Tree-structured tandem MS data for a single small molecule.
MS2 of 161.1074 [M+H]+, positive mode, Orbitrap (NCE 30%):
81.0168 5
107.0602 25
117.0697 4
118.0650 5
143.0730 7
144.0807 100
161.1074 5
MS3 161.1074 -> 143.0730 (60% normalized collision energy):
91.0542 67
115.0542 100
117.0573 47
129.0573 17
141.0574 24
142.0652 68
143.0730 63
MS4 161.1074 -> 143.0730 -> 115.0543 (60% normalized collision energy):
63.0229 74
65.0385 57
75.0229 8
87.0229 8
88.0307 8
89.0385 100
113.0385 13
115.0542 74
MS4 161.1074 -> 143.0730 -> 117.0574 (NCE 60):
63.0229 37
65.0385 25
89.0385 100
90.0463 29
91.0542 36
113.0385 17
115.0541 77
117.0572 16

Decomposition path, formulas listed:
C10H13N2+ -(H4N)-> C10H9N+ -(CH2N)-> C9H7+
C10H13N2+ -(H4N)-> C10H9N+ -(C2H2)-> C8H7N+
FORMULA: C10H12N2
NP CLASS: Alkaloids; Nicotinic acid alkaloids; Pyridine alkaloids
NAME: Anatabine
SMILES: C1=CCC(c2cccnc2)NC1
MAIN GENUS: Nicotiana
